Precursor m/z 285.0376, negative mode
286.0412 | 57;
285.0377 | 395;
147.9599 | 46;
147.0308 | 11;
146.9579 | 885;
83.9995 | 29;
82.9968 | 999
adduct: [M-H]-
formula: C11H14N2O3S2
smiles: c1csc(S(=O)(=O)Nc2cc(C(C)(C)C)on2)c1
name: N-(5-tert-butyl-1,2-oxazol-3-yl)thiophene-2-sulfonamide
instrument: Bruker timsTOF Pro 2
collision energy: stepped 20/40/60 eV
ccs: 165.2
